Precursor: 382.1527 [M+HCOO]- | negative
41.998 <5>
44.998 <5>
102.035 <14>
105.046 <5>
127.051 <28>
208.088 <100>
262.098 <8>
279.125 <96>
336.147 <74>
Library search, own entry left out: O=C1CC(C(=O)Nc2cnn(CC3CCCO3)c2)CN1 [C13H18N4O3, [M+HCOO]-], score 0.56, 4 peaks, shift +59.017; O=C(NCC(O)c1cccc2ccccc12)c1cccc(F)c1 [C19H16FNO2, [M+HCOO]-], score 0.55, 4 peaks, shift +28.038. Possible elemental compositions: C10H21ClFN9O (+1.0 ppm), C18H19N5O2 (+1.8 ppm), C10H20F5N5O2 (+2.3 ppm), C13H20ClN9 (+4.4 ppm); 20 CHNOPSFCl formulas within 5 ppm. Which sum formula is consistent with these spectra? C18H19N5O2. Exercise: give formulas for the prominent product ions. 336.147 C18H18N5O2-, 279.125 C16H15N4O-, 208.088 C13H10N3-, 127.051 C5H7N2O2-, 102.035 C7H4N-. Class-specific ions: 41.998 = cyanate. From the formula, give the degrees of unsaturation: 12. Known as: N-[4-(1H-indazol-1-yl)phenyl]-3-[(methylcarbamoyl)amino]propanamide. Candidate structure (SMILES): CNC(=O)NCCC(=O)Nc1ccc(-n2ncc3ccccc32)cc1. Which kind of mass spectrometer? Orbitrap ID-X. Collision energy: merged NCE 15/20/60.
